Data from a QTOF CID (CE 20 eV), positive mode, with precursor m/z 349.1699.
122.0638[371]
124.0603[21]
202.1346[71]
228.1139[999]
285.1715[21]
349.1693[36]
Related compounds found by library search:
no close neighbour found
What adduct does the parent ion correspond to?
[M+H]+
Candidate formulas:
C12H27F2N2O5P (+0.2 ppm), C17H24N4O2S (+1.8 ppm), C16H26ClFN2O3 (+2.9 ppm), C14H23ClF2N6 (-4.2 ppm), C10H21FN10OS (+6.2 ppm); 58 CHNOPSFCl formulas within 10 ppm
Formula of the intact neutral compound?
C17H24N4O2S
What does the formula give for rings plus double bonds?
8
Report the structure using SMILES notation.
Cc1cc(C)cc(-n2nc(NC(=O)NC(C)CS(C)=O)cc2C)c1
